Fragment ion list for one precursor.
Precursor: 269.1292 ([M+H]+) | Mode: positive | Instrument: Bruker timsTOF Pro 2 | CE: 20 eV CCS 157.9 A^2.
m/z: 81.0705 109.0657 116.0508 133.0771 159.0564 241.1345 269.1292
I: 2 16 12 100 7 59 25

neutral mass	268.1212
fragments	241.1345 C15H17N2O+; 133.0771 C8H9N2+; 109.0657 C7H9O+
formula	C16H16N2O2
smiles	N#Cc1ccccc1CN1C(=O)CC2(CCCC2)C1=O
name	2-({1,3-dioxo-2-azaspiro[4.4]nonan-2-yl}methyl)benzonitrile
